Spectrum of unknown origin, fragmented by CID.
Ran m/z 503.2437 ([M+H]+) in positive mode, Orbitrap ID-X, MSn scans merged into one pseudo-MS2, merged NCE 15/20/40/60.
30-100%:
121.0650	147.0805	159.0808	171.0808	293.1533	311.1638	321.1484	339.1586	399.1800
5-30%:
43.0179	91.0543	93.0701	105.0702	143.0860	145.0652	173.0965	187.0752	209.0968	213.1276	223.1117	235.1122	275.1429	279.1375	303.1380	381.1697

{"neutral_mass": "502.2367", "precursor_ion": "C28H36FO7+", "fragments": "339.1586 C21H23O4+; 321.1484 C21H21O3+; 171.0808 C12H11O+; 147.0805 C10H11O+; 121.0650 C8H9O+", "formula": "C28H35FO7", "class": "Pregnane steroids", "smiles": "CC(=O)OCC(=O)C12OC3(CCCC3)OC1CC1C3CCC4=CC(=O)C=CC4(C)C3(F)C(O)CC12C", "name": "amcinonide"}
